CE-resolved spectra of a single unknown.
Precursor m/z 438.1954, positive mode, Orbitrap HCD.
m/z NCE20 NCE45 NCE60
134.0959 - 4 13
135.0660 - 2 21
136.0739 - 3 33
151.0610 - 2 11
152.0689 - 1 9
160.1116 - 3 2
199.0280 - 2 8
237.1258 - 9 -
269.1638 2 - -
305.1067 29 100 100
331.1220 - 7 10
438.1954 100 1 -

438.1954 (C23H28N5O2S+) dominates at low energy and 305.1067 (C14H17N4O2S+) at high energy.
adduct	[M+H]+
formula	C23H27N5O2S
smiles	Cc1ccc(S(=O)(=O)c2cnc(N3CCN(c4cccc(C)c4)CC3)nc2N)cc1C
